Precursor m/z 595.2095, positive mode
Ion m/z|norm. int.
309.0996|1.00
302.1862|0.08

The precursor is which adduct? [2M+Na]+. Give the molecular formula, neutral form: C11H18N4O3S. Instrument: Bruker timsTOF Pro 2. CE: 20 eV. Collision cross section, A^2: 273.2.
